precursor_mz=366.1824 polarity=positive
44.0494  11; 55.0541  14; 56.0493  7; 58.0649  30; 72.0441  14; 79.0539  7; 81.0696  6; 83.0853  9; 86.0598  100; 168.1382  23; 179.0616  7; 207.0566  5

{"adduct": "[M+H]+", "formula": "C18H24FN3O4", "fragments": "168.1382 C10H18NO+; 86.0598 C4H8NO+; 83.0853 C6H11+; 72.0441 C3H6NO+; 58.0649 C3H8N+; 56.0493 C3H6N+; 55.0541 C4H7+; 44.0494 C2H6N+", "smiles": "NC(=O)c1cc(NC(=O)N2CCOCC2C2CCCCC2O)ccc1F", "instrument": "Orbitrap ID-X", "collision_energy": "60% (normalized)"}
